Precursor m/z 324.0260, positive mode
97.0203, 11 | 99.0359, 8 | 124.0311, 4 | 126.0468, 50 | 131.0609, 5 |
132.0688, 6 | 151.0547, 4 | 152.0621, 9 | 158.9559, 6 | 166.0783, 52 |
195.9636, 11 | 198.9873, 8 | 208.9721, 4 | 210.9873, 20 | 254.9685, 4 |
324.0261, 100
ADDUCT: [M+H]+
FORMULA: C12H11BrFN5
GROUPS: pyrrolidine, pyrimidine, aryl fluoride, aryl bromide
SMILES: Fc1cnc(N2CCCC2c2ncc(Br)cn2)nc1
INSTRUMENT: Bruker timsTOF Pro 2
COLLISION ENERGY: stepped 20/40/60 eV
CCS: 159.3
